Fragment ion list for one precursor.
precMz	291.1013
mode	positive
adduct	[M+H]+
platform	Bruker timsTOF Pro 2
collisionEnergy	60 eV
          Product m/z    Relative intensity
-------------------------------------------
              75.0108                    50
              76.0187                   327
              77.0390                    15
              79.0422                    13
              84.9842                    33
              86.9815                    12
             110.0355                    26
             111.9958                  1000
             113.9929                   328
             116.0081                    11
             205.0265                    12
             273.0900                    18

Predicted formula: C14H15ClN4O. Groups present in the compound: amide, pyridine, pyrazole, aryl chloride. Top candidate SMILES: O=C(Nc1cc(C2CCCC2)[nH]n1)c1cc(Cl)ccn1. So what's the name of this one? 4-chloro-N-(5-cyclopentyl-1H-pyrazol-3-yl)pyridine-2-carboxamide.
